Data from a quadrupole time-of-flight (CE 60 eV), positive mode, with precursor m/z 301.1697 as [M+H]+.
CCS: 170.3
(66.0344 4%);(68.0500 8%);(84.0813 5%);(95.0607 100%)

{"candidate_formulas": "C13H24N4O2S (+1.4 ppm), C14H25N2O3P (+7.1 ppm), C10H26Cl2N6 (+9.4 ppm); 20 CHNOPSFCl formulas within 10 ppm", "formula": "C13H24N4O2S", "rdbe": "4", "name": "N-{1-[(3-methyl-1H-pyrazol-4-yl)methyl]piperidin-4-yl}propane-1-sulfonamide", "smiles": "CCCS(=O)(=O)NC1CCN(Cc2c[nH]nc2C)CC1"}
